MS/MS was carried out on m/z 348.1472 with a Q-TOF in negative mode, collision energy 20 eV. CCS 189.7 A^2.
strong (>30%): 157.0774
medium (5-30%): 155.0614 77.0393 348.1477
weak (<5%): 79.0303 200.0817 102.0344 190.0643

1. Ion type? [M-H]-
2. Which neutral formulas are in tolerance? C19H19N5O2 (+1.7 ppm), C19H27NOS2 (+3.1 ppm), C16H20F5N3 (-9.3 ppm); 55 CHNOPSFCl formulas within 10 ppm
3. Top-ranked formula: C19H19N5O2
4. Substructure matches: amide; urea; benzene ring; pyrazole
5. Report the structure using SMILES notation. NC(=O)Nc1ccc(CNC(=O)C(c2ccccc2)n2cccn2)cc1
